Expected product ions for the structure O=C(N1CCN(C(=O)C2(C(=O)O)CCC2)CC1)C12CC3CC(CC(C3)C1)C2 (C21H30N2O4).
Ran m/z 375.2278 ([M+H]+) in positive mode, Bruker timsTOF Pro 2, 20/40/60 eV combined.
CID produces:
79.0547 (3, C6H7+), 93.0705 (6, C7H9+), 107.0863 (4, C8H11+), 135.1177 (100, C10H15+), 195.1134 (21, C10H15N2O2+), 347.2324 (2, C20H31N2O3+), 375.2283 (15, C21H31N2O4+)
